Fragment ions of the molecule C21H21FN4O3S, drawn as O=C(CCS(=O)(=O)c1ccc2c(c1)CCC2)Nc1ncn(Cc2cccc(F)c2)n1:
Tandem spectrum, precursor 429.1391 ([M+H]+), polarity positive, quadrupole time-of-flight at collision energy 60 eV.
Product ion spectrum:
# Mass | I | label
83.0300 | 6 | 
93.0703 | 3 | C7H9+
103.0549 | 4 | 
109.0455 | 100 | C7H6F+
115.0551 | 10 | 
116.0628 | 34 | 
132.0576 | 2 | 
137.0430 | 17 | 
147.0272 | 7 | 
165.0375 | 88 | 
193.0893 | 4 | 
229.0889 | 3 | 
CCS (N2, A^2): 210.3
